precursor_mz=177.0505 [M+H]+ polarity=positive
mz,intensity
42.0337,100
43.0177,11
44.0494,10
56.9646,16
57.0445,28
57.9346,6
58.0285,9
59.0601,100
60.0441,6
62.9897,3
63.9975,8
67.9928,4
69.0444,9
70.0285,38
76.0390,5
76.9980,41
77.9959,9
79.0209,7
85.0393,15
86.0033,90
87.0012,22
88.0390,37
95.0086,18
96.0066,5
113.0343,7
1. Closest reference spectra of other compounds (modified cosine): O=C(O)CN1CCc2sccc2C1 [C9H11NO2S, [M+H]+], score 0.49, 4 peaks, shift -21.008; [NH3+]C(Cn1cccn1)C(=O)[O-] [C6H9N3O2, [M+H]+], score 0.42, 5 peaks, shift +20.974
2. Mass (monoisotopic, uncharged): 176.0433
3. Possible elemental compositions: C5H8N2O5 (-0.6 ppm), C11H6F2 (-3.0 ppm), C8H13ClS (+3.3 ppm)
4. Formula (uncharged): C5H8N2O5
5. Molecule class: Carboxylic acids and derivatives / Amino acids, peptides, and analogues
6. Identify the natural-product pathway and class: Amino acids and Peptides > Small peptides
7. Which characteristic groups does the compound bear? carboxylic acid, amide, primary amine
8. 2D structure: NC(CNC(=O)C(=O)O)C(=O)O
9. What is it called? Dencichin
10. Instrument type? Orbitrap ID-X
11. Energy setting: NCE 60%
